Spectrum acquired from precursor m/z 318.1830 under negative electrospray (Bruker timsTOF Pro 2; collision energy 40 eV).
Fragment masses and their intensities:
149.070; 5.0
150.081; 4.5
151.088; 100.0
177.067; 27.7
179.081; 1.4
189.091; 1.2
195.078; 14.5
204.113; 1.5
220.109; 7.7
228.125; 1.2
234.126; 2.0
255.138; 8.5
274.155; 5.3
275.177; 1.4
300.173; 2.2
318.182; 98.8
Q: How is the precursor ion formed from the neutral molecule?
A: [M-H]-
Q: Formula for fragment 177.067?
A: C9H9N2O2-
Q: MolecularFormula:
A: C17H25N3O3
Q: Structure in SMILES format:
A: Cc1nc(C(C)C)[nH]c(=O)c1C(=O)N1CCOC2(CCCC2)C1
